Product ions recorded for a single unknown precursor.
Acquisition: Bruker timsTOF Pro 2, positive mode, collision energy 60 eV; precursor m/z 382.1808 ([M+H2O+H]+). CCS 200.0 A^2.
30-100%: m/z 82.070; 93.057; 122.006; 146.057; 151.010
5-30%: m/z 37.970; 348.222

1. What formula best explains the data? C18H25N3O3S
2. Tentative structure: COCC1(CNC(=O)c2ccc3c(c2)NC(=O)CCS3)CCNCC1
